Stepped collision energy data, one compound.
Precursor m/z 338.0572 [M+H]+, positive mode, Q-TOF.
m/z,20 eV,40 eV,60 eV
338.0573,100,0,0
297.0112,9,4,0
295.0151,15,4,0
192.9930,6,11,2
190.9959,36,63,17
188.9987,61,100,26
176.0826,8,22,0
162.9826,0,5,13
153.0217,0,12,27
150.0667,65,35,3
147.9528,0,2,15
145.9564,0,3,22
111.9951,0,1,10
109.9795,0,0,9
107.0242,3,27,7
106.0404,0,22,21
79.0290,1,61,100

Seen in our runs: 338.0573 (C14H14Cl2N5O+) tops the low-energy scan, 79.0290 (C4H3N2+) tops the high-energy scan.
1. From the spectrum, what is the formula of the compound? C14H13Cl2N5O
2. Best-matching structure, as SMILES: O=C(c1cnccn1)N1CCN(c2ncc(Cl)cc2Cl)CC1
